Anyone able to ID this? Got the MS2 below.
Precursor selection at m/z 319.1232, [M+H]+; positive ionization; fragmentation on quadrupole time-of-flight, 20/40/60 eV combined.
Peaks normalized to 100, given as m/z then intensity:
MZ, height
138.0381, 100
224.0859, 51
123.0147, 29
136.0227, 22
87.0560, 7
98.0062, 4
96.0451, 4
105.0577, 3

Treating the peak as [M+H]+ leaves a neutral of 319.1232 - 1.0073 = 318.1159 Da.
Mass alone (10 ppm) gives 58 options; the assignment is C15H18N4O2S, error +2.8 ppm, RDBE 9.
Fragment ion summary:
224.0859 C10H14N3OS+, loss of C5H5NO
138.0381 C7H8NS+, loss of C8H11N3O2
136.0227 C7H6NS+, loss of C8H13N3O2
123.0147 C6H5NS+, loss of C9H14N3O2
98.0062 C4H4NS+, loss of C11H15N3O2
96.0451 C5H6NO+, loss of C10H13N3OS
87.0560 C3H7N2O+, loss of C12H12N2OS
Substructures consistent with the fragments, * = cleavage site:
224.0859 *CCNC(=O)NC(c1nccs1)C1CC1
138.0381 *C(c1nccs1)C1CC1
136.0227 *C(c1nccs1)C1CC1
98.0062 *C(*)c1nccs1
These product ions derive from O=C(NCCOc1cccnc1)NC(c1nccs1)C1CC1, molecular formula C15H18N4O2S.
